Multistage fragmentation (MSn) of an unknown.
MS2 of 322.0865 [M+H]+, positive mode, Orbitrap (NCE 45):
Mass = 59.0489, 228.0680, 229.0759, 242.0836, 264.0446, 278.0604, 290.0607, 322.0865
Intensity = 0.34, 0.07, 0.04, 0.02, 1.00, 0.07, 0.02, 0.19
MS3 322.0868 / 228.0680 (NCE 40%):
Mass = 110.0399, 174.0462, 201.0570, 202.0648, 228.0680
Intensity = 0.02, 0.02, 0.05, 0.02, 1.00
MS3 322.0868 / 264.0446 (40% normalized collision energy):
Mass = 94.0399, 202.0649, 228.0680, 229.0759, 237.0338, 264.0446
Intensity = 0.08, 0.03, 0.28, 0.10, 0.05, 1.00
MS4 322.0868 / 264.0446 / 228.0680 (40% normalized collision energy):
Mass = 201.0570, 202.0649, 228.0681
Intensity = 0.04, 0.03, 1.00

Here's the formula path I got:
C14H14ClFN5O+, minus C3H7ClO gives C11H7FN5+
C14H14ClFN5O+, minus C3H6O gives C11H8ClFN5+, minus ClH gives C11H7FN5+
Question: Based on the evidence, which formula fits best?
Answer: C14H13ClFN5O
Question: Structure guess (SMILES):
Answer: COCCn1cnc2c(Nc3ccc(Cl)c(F)c3)ncnc21
